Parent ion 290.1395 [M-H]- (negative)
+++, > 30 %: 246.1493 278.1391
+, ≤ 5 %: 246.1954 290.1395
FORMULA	C16H21NO4
PRECURSOR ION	C16H20NO4-
FRAGMENTS	278.1391 C15H20NO4-; 246.1493 C15H20NO2-
NEUTRAL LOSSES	CO2 (carbon dioxide) to 246.1493
RDBE	7
SMILES	COC1CCCCC1NC(=O)c1cccc(CC(=O)O)c1
INSTRUMENT	Orbitrap ID-X
COLLISION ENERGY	15% (normalized)
